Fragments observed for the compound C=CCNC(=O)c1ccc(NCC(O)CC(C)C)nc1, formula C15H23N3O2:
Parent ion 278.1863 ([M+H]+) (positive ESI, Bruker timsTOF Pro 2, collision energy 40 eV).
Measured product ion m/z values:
strong (>30%): 190.0983 202.0983 121.0406
medium (5-30%): 135.0559 133.0401 178.0980 147.0558 204.1141 106.0533 123.0563 260.1756 78.0349 133.0768 106.0294
weak (<5%): 216.1128 107.0611 163.0870 93.0460 162.0777
CCS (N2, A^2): 175.7
